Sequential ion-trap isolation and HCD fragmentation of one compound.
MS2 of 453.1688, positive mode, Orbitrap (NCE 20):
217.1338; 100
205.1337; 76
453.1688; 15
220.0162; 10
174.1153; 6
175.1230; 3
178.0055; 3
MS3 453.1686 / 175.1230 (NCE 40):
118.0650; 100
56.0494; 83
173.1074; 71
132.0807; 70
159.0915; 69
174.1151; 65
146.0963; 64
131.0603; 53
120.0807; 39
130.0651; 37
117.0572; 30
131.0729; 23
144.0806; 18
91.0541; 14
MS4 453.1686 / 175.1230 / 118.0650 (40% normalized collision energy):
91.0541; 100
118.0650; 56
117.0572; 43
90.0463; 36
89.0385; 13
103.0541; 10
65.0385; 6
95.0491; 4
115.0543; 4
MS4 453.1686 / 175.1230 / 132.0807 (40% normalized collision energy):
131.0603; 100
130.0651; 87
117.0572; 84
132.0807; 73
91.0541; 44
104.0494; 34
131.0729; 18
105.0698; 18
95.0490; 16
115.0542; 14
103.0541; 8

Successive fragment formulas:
C24H26ClN4O3+, minus C13H11ClN2O3 gives C11H15N2+, minus C3H7N gives C8H8N+
C24H26ClN4O3+, minus C13H11ClN2O3 gives C11H15N2+, minus C2H5N gives C9H10N+
Q: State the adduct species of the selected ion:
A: [M+H]+
Q: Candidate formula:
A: C24H25ClN4O3
Q: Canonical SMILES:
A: CC(=O)N1CCN(c2ccccc2CNC(=O)c2c(-c3ccccc3Cl)noc2C)CC1
